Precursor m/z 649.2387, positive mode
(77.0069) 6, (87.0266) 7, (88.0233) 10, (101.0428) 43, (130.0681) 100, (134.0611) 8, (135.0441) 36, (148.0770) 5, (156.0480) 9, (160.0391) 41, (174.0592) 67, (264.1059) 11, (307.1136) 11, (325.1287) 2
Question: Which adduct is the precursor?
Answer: [2M+H]+
Question: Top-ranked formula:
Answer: C15H20N2O4S
Question: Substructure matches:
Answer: carboxylic acid; urea; benzene ring
Question: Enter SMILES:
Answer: CC1CN(C(=O)NCc2cccc(C(=O)O)c2)CCS(=O)C1
Question: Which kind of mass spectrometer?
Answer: Bruker timsTOF Pro 2
Question: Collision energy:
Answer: 60 eV
Question: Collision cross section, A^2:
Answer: 228.7
